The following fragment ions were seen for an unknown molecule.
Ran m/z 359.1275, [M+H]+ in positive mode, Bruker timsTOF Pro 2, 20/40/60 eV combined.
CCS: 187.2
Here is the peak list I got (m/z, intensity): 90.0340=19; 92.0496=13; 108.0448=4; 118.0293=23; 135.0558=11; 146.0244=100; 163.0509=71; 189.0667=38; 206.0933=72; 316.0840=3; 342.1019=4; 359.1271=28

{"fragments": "206.0933 C10H12N3O2+; 163.0509 C8H7N2O2+; 146.0244 C8H4NO2+", "formula": "C18H19ClN4O2", "smiles": "C1NCCN(C(=O)c2cccc(NC(N)=O)c2)C1c1cccc(Cl)c1"}
